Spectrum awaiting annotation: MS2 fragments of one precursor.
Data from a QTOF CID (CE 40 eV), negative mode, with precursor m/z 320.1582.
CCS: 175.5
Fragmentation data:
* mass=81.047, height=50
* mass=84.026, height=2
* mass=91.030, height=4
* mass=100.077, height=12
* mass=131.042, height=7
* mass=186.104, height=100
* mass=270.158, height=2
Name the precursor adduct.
[M-H]-
Calculate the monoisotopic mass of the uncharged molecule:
321.1653
Formula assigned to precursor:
C17H20F2N3O-
Which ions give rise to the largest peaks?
186.104 C11H12N3-, 131.042 C5H5F2N2-, 100.077 C5H10NO-
Annotate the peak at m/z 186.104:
C11H12N3-
Interpret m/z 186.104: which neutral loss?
C6H8F2O
Write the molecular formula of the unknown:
C17H21F2N3O
Total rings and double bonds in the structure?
8
Annotated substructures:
amide, benzene ring, imidazole
SMILES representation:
c1cn(C(F)F)c(CC(NC(=O)CCCC)c2ccccc2)n1
